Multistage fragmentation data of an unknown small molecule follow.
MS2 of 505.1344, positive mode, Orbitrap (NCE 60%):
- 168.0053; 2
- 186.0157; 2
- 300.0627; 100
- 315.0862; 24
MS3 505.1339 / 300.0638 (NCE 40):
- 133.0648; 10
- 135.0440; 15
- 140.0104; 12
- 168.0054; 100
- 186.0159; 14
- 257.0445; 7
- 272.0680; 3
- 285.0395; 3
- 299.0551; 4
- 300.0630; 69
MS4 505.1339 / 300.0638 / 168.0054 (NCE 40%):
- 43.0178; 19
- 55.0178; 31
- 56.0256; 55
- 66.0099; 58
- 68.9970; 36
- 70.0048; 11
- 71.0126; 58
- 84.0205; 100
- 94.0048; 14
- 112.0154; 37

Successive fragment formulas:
C24H25O12+, minus C8H13O6 gives C16H12O6+
1. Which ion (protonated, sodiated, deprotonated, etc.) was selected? [M+H]+
2. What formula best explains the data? C24H24O12
3. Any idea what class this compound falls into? Phenylpropanoids and polyketides > Flavonoids
4. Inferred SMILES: COC(=O)C1OC(Oc2cc3oc(-c4ccc(OC)cc4)cc(=O)c3c(O)c2OC)C(O)C(O)C1O
5. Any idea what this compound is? Comanthosid A
